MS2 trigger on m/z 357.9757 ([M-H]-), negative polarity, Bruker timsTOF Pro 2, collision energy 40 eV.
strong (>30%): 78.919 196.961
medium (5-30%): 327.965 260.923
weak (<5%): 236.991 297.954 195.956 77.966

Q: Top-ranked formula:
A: C13H14BrNO4S
Q: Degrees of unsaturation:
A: 7
Q: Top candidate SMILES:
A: c12cc(Br)cc(S(=O)(=O)NC3C4COCC43)c1OCC2
